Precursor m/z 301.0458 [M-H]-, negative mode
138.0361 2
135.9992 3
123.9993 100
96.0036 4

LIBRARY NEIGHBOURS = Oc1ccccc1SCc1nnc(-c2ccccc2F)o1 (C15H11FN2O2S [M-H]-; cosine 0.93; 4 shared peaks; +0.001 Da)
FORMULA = C15H11FN2O2S
SMILES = Oc1ccccc1SCc1nnc(-c2cccc(F)c2)o1
INSTRUMENT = Bruker timsTOF Pro 2
COLLISION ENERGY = 40 eV
CCS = 163.4
